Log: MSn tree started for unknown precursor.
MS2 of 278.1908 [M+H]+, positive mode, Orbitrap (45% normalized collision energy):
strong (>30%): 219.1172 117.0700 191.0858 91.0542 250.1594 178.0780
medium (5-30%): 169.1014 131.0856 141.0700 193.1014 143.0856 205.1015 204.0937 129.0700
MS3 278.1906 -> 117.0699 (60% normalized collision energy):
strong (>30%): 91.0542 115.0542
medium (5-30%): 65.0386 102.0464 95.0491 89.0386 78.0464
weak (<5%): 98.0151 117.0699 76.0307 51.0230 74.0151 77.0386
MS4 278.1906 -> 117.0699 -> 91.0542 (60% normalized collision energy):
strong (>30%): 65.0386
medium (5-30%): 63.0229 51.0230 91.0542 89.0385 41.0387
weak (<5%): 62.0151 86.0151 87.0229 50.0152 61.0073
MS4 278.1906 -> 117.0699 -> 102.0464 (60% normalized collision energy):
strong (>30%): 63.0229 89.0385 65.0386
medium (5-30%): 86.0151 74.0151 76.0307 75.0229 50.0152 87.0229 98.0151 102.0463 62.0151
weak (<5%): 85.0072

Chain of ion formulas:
C20H24N+ -(C11H15N)-> C9H9+ -(C2H2)-> C7H7+
C20H24N+ -(C11H15N)-> C9H9+ -(CH3)-> C8H6+
Elemental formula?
C20H23N
Which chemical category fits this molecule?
Benzenoids / Anthracenes
Propose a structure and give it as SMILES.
CNCCCC12CCC(c3ccccc31)c1ccccc12
Name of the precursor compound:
maprotiline
